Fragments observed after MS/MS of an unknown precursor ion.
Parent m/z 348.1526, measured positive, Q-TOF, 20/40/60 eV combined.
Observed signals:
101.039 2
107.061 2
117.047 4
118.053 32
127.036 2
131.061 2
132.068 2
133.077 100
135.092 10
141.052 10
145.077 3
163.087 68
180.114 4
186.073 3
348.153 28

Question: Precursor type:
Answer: [M+H]+
Question: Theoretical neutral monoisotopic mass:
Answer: 347.1445
Question: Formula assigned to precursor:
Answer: C18H20F2N3O2+
Question: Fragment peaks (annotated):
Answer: 186.073 C9H10F2NO+; 141.052 C8H7F2+
Question: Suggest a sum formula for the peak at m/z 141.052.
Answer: C8H7F2+
Question: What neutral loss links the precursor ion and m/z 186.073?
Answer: C9H10N2O
Question: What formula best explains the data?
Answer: C18H19F2N3O2
Question: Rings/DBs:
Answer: 10
Question: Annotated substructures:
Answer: amide, benzene ring, pyrimidine, aryl fluoride
Question: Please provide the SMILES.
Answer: O=C(CCc1cccc(F)c1F)NC1(c2ncccn2)CCOCC1
Question: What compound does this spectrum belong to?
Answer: 3-(2,3-difluorophenyl)-N-[4-(pyrimidin-2-yl)oxan-4-yl]propanamide
